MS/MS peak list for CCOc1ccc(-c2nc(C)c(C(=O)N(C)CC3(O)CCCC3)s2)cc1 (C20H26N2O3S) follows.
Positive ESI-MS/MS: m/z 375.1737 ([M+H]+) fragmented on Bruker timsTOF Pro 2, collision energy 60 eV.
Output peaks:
<masses>137.006 165.038 192.049 120.045 148.076 190.033 218.028 191.040 163.046 81.070 73.011 79.054 220.075 164.053 149.007 88.040 70.996 167.035 249.069 219.069</masses>
<heights>100 82 80 56 35 28 16 15 12 12 10 9 9 8 7 7 7 6 6 5</heights>
Ion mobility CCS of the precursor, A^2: 198.2
